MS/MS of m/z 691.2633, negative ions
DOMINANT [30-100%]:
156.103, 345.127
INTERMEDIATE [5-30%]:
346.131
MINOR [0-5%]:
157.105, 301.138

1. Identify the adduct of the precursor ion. [2M-H]-
2. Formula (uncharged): C18H22N2O3S
3. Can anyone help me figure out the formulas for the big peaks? 156.103 C8H14NO2-
4. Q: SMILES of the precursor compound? O=C(O)CCC1CCCCN1C(=O)CCc1nc2ccccc2s1
5. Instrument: Bruker timsTOF Pro 2
6. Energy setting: stepped 20/40/60 eV
7. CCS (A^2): 254.1
